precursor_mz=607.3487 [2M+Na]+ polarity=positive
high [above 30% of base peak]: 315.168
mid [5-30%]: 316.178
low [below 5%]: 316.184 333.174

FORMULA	C16H24N2O3
PRECURSOR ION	C32H48N4NaO6+
FRAGMENTS	315.168 C16H24N2NaO3+
INSTRUMENT	Bruker timsTOF Pro 2
COLLISION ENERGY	20 eV
CCS	258.9
